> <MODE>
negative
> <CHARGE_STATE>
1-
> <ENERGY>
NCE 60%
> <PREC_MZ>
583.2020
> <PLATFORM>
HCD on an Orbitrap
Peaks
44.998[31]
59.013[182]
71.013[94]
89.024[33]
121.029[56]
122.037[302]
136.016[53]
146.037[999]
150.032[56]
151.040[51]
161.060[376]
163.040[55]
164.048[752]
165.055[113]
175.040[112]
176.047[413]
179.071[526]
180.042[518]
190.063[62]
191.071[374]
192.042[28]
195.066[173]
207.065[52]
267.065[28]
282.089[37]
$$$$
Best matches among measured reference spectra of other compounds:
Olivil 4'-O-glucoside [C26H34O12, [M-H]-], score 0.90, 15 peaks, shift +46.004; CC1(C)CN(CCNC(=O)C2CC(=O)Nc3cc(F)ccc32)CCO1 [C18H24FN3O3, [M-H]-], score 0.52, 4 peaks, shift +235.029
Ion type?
[M+HCOO]-
Formulas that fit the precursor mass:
C26H33F3N4OS2 (-1.8 ppm), C28H31FN4O4S (-2.2 ppm), C26H34O12 (-2.3 ppm); 235 CHNOPSFCl formulas within 5 ppm
What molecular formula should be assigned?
C26H34O12
Label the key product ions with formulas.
180.042 C9H8O4-; 179.071 C10H11O3-; 176.047 C10H8O3-; 164.048 C9H8O3-; 146.037 C9H6O2-
So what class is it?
Lignans, neolignans and related compounds > Lignan glycosides
Predicted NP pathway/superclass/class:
Shikimates and Phenylpropanoids > Lignans > Furanoid lignans
Groups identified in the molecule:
phenol, alcohol, methoxy, glycoside, benzene ring
Which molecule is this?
Olivil 4'-O-beta-D-glucopyranoside
Putative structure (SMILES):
COc1cc(CC2(O)COC(c3ccc(OC4OC(CO)C(O)C(O)C4O)c(OC)c3)C2CO)ccc1O
Taxonomic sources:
Eucommia ulmoides, Cerbera manghas
